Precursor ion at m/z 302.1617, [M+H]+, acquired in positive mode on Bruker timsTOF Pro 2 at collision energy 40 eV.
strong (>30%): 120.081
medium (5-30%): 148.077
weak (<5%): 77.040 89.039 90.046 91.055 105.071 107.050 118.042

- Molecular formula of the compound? C15H19N5O2
- Structure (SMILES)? CCCc1nc(C(N)=O)nn1Cc1ccc(C(=O)NC)cc1
- What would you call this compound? 1-{[4-(methylcarbamoyl)phenyl]methyl}-5-propyl-1H-1,2,4-triazole-3-carboxamide
